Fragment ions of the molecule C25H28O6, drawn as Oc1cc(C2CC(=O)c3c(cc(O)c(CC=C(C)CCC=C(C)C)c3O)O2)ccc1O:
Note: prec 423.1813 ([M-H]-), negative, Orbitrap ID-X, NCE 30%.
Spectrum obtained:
m/z,intensité,attribution
287.1271,100,C17H19O4-
135.0449,47,C8H7O2-
261.1479,9,C16H21O3-
423.1788,6,C25H27O6-
395.1838,4,C24H27O5-
243.1376,2,C16H19O2-
181.0500,2,C9H9O4-
